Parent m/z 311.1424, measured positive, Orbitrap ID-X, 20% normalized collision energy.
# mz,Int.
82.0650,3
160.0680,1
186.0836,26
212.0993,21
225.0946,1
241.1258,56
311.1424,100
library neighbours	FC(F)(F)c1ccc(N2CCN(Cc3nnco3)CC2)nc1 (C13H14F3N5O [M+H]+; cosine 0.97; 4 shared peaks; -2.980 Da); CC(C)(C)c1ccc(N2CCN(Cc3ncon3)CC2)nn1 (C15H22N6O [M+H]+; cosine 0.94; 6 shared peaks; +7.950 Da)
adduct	[M+H]+
candidate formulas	C13H16F2N6O (-0.8 ppm), C14H24ClFO4 (+1.3 ppm), C13H24FO5P (+1.9 ppm), C23H18O (-2.1 ppm), C12H23FN2O4S (-3.7 ppm); 16 CHNOPSFCl formulas within 5 ppm
formula	C13H16F2N6O
rdbe	8
groups	tertiary amine; piperazine; pyrimidine
smiles	C1CN(Cc2ncon2)CCN1c1cc(C(F)F)nc(C)n1
